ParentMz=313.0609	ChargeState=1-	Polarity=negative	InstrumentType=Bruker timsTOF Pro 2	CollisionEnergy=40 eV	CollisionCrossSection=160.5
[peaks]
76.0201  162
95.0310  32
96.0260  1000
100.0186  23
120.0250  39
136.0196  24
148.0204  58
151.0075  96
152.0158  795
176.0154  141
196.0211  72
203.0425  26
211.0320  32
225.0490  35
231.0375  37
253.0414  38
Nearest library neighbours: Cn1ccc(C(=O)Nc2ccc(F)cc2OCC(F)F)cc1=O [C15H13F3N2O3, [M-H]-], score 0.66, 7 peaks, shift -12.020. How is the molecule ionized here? [M-H]-. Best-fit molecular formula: C14H10F4N2O2. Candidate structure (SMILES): O(CC(F)F)c1cc(F)ccc1NC(=O)c1ccncc1F. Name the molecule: N-[2-(2,2-difluoroethoxy)-4-fluorophenyl]-3-fluoropyridine-4-carboxamide.
